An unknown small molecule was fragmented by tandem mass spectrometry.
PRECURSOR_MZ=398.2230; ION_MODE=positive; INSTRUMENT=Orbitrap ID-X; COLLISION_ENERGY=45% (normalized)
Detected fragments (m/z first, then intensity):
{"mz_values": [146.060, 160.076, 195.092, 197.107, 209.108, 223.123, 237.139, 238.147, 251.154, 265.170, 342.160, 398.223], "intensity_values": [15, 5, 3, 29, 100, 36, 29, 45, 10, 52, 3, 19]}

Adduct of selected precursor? [M+H]+. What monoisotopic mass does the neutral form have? 397.2154. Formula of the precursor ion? C26H28N3O+. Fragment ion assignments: 265.170 C18H21N2+, 238.147 C16H18N2+, 209.108 C14H13N2+. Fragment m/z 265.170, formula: C18H21N2+. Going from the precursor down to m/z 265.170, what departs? C8H7NO. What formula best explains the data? C26H27N3O. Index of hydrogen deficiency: 15. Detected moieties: aniline nitrogen, benzene ring, pyridine, indole. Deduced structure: c1cc(-c2cccnc2)cc2c1N(CCOc1ccc3[nH]ccc3c1)CCC2(C)C. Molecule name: STAT5-IN-2.
